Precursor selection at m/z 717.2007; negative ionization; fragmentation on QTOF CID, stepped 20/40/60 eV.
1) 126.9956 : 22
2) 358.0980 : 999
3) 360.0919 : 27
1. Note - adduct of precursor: [2M-H]-
2. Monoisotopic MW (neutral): 359.1037
3. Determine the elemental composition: C18H18ClN3O3
4. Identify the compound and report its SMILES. O=C(NC1CCN(C(=O)c2ccncc2)CC1)c1cc(Cl)ccc1O
